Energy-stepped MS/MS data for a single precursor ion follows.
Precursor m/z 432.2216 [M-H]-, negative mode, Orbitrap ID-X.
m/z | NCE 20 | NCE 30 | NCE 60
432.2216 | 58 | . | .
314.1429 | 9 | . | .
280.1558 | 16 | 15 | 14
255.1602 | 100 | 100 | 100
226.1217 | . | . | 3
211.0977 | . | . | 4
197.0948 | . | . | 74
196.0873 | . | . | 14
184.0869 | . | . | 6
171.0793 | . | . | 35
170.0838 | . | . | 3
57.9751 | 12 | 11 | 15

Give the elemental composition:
C25H31N5S
Name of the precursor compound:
3-[4-METHYL-2-(4-METHYLPIPERAZIN-1-YL)QUINOLIN-6-YL]-1-[2-(3-METHYLPHENYL)ETHYL]THIOUREA
Translate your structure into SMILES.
c1c(NC(=S)NCCc2cccc(C)c2)ccc2nc(N3CCN(C)CC3)cc(C)c12
